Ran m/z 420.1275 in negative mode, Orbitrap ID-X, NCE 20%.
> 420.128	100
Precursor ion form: [M-H]-. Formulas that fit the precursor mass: C24H23NO4S (0.0 ppm), C16H24F5NO4S (+0.4 ppm), C14H27ClF2N3O5P (+0.7 ppm), C11H20ClF4N9O2 (-4.0 ppm), C28H15N5 (+4.8 ppm); 86 CHNOPSFCl formulas within 5 ppm. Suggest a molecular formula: C24H23NO4S.
